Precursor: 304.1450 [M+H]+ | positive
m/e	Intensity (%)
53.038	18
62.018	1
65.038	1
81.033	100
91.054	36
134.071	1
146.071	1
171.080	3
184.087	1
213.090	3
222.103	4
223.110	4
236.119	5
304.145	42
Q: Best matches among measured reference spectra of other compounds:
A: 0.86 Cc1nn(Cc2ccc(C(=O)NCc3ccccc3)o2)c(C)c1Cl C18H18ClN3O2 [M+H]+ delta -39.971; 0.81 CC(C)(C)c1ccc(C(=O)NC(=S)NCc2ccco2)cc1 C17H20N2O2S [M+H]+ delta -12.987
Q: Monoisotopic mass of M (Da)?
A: 303.1372
Q: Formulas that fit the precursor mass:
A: C11H19ClFN7 (+0.9 ppm), C19H17N3O (+1.9 ppm), C8H20ClF2N7O (-2.9 ppm); 15 CHNOPSFCl formulas within 5 ppm
Q: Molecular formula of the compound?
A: C19H17N3O
Q: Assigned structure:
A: c1ccoc1CNc1nc2ccccc2n1Cc1ccccc1
Q: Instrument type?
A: Orbitrap ID-X
Q: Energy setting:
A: NCE 20/30/60 merged
